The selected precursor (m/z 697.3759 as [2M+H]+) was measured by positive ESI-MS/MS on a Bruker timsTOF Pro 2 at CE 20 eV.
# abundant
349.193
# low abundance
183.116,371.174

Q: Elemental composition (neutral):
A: C19H25FN2O3
Q: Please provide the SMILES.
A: CC(NC(=O)NC1CC2CCC1O2)c1ccc(OCC2CC2)c(F)c1
